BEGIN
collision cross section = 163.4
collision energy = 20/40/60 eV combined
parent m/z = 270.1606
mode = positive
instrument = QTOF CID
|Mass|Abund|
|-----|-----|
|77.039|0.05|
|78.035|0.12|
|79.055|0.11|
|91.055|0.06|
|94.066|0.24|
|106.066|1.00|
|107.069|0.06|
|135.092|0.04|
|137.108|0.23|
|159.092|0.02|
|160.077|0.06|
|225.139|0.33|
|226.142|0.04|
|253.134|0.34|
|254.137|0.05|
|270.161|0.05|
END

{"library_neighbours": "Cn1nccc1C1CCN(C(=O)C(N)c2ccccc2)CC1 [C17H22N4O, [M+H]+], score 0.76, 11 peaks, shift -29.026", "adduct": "[M+H]+", "neutral_mass": "269.1528", "formula": "C16H19N3O", "smiles": "CN(CCc1ccccn1)C(=O)C(N)c1ccccc1"}
